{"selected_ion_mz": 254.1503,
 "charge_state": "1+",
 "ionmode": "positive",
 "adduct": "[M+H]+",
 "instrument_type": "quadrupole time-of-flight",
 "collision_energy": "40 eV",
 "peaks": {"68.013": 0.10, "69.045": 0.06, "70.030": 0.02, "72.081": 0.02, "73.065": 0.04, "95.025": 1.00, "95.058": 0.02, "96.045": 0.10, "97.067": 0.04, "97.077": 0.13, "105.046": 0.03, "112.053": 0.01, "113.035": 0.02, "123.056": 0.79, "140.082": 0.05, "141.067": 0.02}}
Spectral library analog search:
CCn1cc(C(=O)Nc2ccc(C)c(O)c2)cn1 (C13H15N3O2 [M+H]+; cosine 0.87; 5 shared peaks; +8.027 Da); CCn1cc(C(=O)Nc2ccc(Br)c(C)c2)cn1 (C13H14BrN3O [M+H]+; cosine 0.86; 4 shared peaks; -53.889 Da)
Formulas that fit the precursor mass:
C12H19N3O3 (+1.5 ppm), C10H21F2N3S (+2.4 ppm), C10H24NO4P (-5.0 ppm); 9 CHNOPSFCl formulas within 10 ppm
Which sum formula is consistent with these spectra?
C12H19N3O3
functional_groups:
carboxylic acid; amide; pyrazole
Tentative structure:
CCn1cc(C(=O)NC(C)(CC)CC(=O)O)cn1
Name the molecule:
3-[(1-ethyl-1H-pyrazol-4-yl)formamido]-3-methylpentanoic acid
